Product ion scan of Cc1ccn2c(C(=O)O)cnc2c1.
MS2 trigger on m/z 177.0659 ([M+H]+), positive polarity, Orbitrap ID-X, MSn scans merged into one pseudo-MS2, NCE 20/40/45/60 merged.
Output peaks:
133.076 100 C8H9N2+
177.066 60 C9H9N2O2+
110.060 38
65.039 34
132.068 15 C8H8N2+
92.049 12
118.053 8 C7H6N2+
131.060 7 C8H7N2+
93.057 3
77.039 3
104.049 2
